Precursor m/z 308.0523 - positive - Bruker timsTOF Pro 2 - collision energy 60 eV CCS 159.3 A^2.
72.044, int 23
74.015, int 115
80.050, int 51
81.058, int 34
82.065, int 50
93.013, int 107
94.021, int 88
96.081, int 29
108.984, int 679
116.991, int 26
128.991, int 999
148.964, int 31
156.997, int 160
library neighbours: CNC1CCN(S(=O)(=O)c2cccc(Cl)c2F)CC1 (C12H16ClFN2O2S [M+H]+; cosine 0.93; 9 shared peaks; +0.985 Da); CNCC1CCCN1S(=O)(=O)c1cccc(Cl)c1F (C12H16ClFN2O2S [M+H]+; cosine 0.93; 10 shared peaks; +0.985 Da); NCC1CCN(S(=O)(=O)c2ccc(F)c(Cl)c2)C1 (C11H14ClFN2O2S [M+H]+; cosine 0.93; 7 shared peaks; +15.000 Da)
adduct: [M+H]+
formula: C12H15ClFNO3S
precursor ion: C12H16ClFNO3S+
fragments: 128.991 C6H3ClF+, 108.984 C6H2Cl+, 94.021 C6H3F+, 93.013 C6H2F+, 74.015 C6H2+
smiles: Clc1cccc(S(=O)(=O)N2CC(C)C(CO)C2)c1F
